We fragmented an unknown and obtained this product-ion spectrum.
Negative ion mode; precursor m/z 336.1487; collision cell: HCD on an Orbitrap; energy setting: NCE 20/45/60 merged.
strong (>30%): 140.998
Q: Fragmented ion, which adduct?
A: [M-H]-
Q: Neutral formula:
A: C17H24ClN3O2
Q: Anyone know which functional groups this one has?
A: methoxy; tertiary amine; urea; benzene ring; piperidine; aryl chloride
Q: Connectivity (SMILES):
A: COc1ccc(Cl)cc1NC(=O)NC1CC2CCCC(C1)N2C
